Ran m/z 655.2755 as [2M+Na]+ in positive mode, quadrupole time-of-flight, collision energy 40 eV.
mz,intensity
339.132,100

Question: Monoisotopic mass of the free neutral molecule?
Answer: 316.1423
Question: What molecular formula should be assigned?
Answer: C17H20N2O4
Question: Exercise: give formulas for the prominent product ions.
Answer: 339.132 C17H20N2NaO4+
